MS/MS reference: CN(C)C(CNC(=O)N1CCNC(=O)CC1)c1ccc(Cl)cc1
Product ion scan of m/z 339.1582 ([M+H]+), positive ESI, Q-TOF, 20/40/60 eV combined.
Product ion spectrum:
m/z (Th)	intensity	Ion
86.061	177	C4H8NO+
87.057	66	C3H7N2O+
98.061	45	C5H8NO+
99.056	951	C4H7N2O+
115.087	165	C5H11N2O+
141.066	70	C6H9N2O2+
154.042	86	C8H9ClN+
162.011	35	C9H5ClN+
180.021	50	C9H7ClNO+
225.079	29	C11H14ClN2O+
277.074	39	C14H14ClN2O2+
294.100	1000	C14H17ClN3O2+
339.158	418	C16H24ClN4O2+
